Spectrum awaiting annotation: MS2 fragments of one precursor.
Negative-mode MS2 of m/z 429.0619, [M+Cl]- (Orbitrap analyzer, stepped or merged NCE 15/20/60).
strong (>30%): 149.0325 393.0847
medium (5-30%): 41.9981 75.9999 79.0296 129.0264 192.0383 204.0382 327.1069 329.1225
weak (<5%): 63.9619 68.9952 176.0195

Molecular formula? C14H17F3N4O4S
Groups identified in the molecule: amide; sulfone; pyrazole; trifluoromethyl
Structure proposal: O=C(c1n[nH]c(C(F)(F)F)c1C)N1CC2(C1)C(C(=O)NC)CCS2(=O)=O
